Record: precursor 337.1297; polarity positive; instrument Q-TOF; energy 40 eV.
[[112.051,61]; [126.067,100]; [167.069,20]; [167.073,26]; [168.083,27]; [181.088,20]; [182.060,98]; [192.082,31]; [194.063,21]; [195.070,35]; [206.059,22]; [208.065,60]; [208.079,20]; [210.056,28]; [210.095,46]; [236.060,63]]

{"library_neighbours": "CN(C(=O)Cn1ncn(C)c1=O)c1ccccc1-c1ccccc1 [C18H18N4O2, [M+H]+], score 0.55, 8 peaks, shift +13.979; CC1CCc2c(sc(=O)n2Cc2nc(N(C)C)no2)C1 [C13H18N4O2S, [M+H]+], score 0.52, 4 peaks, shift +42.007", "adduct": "[M+H]+", "formula": "C18H16N4O3", "smiles": "COc1ccc2ccccc2c1-c1cc(Cn2ncn(C)c2=O)on1"}
